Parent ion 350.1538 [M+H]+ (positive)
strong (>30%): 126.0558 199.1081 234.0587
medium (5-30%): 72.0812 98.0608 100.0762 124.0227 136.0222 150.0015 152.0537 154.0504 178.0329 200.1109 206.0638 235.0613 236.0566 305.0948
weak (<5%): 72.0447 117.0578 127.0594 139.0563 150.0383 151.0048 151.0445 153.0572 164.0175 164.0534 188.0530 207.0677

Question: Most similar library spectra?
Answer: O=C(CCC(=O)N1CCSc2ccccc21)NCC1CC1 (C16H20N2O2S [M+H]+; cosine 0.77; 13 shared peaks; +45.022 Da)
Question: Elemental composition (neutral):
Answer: C17H23N3O3S
Question: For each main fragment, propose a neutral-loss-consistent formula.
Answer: 234.0587 C12H12NO2S+; 199.1081 C9H15N2O3+; 152.0537 C8H10NS+; 126.0558 C6H8NO2+; 72.0812 C4H10N+
Question: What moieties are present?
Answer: amide, thioether, benzene ring
Question: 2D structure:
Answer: CCNC(=O)C(C)NC(=O)CCC(=O)N1CCSc2ccccc21
Question: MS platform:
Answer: Bruker timsTOF Pro 2
Question: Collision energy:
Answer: 20/40/60 eV combined
Question: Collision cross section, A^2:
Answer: 189.3
